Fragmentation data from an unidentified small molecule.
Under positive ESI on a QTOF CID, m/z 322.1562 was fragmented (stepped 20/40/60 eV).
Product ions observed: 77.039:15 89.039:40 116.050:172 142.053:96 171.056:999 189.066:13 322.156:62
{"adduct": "[M+H]+", "formula": "C19H19N3O2", "smiles": "c1c(C)c(NC(=O)c2ccn(-c3ccccc3)n2)cc(OC)c1C", "name": "N-(5-methoxy-2,4-dimethylphenyl)-1-phenyl-1H-pyrazole-3-carboxamide"}
